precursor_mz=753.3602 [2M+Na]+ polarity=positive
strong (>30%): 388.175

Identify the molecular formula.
C20H23N5O2
Which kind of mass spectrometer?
Bruker timsTOF Pro 2
Collision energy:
20/40/60 eV combined
Collision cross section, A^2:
270.6
